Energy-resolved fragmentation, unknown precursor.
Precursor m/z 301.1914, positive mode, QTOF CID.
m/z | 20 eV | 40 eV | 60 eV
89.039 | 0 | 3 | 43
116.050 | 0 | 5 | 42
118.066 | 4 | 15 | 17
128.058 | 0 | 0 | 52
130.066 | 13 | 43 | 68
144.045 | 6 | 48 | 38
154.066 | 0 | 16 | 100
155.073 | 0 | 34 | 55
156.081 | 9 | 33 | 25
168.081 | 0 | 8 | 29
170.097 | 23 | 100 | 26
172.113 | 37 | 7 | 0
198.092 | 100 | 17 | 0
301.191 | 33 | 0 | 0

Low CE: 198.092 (C13H12NO+) most intense. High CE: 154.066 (C11H8N+) most intense.
adduct	[M+H]+
fragments	198.092 C13H12NO+, 172.113 C12H14N+, 170.097 C12H12N+, 168.081 C12H10N+, 156.081 C11H10N+, 155.073 C11H9N+, 154.066 C11H8N+, 144.045 C9H6NO+
formula	C18H24N2O2
smiles	CCC(O)CCNC(=O)c1cc2ccccc2n1CC1CC1
